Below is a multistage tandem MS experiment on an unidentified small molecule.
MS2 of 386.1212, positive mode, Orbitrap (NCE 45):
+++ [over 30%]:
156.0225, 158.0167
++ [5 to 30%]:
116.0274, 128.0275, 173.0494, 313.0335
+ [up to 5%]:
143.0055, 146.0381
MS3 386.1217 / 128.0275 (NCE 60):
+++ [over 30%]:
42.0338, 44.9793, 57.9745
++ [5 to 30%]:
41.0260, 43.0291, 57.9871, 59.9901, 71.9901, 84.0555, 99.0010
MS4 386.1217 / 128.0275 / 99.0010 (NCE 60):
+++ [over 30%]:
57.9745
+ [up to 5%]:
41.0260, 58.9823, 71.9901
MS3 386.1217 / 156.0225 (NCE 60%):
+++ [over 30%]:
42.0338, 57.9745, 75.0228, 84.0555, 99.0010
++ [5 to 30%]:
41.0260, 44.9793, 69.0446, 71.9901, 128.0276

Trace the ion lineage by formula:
C16H22ClFN5OS+, minus C11H16ClFN2 gives C5H6N3OS+
ADDUCT: [M+H]+
FORMULA: C16H21ClFN5OS
SMILES: Cc1nnc(SCC(=O)NC(C)(C)C)n1NCc1c(F)cccc1Cl
